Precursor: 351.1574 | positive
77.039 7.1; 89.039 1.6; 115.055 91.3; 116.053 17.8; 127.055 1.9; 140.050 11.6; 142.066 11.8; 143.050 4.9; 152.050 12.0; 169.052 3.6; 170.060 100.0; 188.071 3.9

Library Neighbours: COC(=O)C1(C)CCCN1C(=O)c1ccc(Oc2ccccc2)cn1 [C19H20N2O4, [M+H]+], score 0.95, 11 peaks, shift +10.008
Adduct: [M+H]+
Neutral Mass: 350.1491
Candidate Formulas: C16H27ClO6 (+1.4 ppm), C18H18N6O2 (+2.9 ppm), C16H28FO3PS (+5.8 ppm); 71 CHNOPSFCl formulas within 10 ppm
Formula: C18H18N6O2
Precursor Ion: C18H19N6O2+
Fragments: 170.060 C11H8NO+; 152.050 C11H6N+; 142.066 C10H8N+
Diagnostic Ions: 77.039 = phenyl
Rdbe: 13
Name: N-[1-(1-cyclopropyl-1H-1,2,3,4-tetrazol-5-yl)ethyl]-4-phenoxypyridine-2-carboxamide
Smiles: CC(NC(=O)c1cc(Oc2ccccc2)ccn1)c1nnnn1C1CC1
Instrument: Bruker timsTOF Pro 2
Collision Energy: 60 eV
Ccs: 186.7
